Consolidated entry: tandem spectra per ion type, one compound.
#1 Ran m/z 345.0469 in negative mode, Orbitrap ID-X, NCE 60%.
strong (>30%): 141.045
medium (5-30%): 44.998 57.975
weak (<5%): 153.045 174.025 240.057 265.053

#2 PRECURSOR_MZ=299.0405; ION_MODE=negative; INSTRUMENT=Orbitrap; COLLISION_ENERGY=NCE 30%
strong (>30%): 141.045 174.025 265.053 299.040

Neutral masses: 300.0487 from 345.0469 as [M+HCOO]-, 300.0478 from 299.0405 as [M-H]-.
{"formula": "C16H13ClN2S", "fragments": "from the [M-H]- precursor, 174.025 C9H6N2S-", "smiles": "NC(=S)c1cn(Cc2ccc(Cl)cc2)c2ccccc12"}
